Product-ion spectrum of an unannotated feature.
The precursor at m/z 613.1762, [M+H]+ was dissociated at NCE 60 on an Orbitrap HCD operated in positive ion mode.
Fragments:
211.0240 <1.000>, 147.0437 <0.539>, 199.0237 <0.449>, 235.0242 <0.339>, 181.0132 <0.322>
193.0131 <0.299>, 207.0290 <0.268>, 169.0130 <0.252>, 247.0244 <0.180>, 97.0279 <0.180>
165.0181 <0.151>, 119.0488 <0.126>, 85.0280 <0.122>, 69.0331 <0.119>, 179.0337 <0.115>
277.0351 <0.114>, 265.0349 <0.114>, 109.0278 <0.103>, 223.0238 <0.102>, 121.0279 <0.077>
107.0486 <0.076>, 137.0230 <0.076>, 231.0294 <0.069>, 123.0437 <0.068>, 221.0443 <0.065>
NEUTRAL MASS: 612.1690
PRECURSOR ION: C27H33O16+
FRAGMENTS: 235.0242 C11H7O6+, 211.0240 C9H7O6+, 199.0237 C8H7O6+, 193.0131 C9H5O5+, 181.0132 C8H5O5+
FORMULA: C27H32O16
RDBE: 12
CLASS: Organic oxygen compounds > Organooxygen compounds > Carbohydrates and carbohydrate conjugates
NP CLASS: Shikimates and Phenylpropanoids; Flavonoids; Chalcones
GROUPS: ketone; phenol; alcohol; benzene ring
NAME: Hydroxysafflor Yellow A
SMILES: O=C1C(=C(O)C=Cc2ccc(O)cc2)C(O)=C(C2OC(CO)C(O)C(O)C2O)C(=O)C1(O)C1OC(CO)C(O)C(O)C1O
MAIN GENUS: Carthamus
